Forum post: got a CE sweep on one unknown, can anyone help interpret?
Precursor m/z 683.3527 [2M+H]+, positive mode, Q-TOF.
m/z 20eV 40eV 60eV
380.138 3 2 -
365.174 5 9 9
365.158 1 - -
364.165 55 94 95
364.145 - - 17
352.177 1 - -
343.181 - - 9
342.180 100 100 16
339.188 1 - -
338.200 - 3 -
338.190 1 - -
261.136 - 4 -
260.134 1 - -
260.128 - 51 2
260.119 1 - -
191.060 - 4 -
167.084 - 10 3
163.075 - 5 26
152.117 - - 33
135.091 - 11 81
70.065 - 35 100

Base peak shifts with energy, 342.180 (C19H24N3O3+) first, then 70.065 (C4H8N+) at the top of the ramp.
- Top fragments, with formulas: 342.180 C19H24N3O3+; 260.128 C15H18NO3+; 163.075 C10H11O2+; 152.117 C8H14N3+; 135.091 C8H11N2+; 70.065 C4H8N+
- Elemental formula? C19H23N3O3
- Output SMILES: COc1cccc2c1OCC(C(=O)N1CCCC1c1cnn(C)c1)C2
